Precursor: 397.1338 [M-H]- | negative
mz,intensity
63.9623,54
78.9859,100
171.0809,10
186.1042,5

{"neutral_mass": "398.1413", "candidate_formulas": "C11H26Cl2F2N6O3 (-0.2 ppm), C20H22N4O3S (-0.5 ppm), C28H18N2O (-2.1 ppm); 72 CHNOPSFCl formulas within 5 ppm", "formula": "C20H22N4O3S", "precursor_ion": "C20H21N4O3S-", "smiles": "S(C)(=O)(=O)Cc1ccc(NC(=O)Nc2c(-c3ccccc3)c(C)nn2C)cc1", "instrument": "Orbitrap ID-X", "collision_energy": "60% (normalized)"}
